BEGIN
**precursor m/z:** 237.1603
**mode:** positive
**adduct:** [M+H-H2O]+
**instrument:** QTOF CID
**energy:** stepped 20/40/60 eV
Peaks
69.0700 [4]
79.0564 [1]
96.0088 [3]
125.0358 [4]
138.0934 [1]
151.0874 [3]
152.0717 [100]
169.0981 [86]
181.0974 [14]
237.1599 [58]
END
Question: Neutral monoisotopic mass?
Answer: 254.1630
Question: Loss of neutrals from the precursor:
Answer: C4H8 (butene) to 181.0974
Question: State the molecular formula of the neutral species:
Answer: C13H22N2O3
Question: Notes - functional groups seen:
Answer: amide; alcohol
Question: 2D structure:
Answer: CC(C)(CO)CNC(=O)c1cc(C(C)(C)C)on1
